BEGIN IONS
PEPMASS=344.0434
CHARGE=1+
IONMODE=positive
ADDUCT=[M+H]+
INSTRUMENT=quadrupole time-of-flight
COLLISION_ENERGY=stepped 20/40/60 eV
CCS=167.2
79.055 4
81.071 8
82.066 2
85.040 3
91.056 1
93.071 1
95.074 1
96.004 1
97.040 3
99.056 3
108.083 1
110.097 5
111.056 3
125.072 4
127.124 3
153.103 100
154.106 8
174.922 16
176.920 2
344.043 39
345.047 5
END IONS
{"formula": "C13H18BrN3OS", "smiles": "O=C(NCc1ccsc1Br)N1CCC2CCC(C1)N2"}
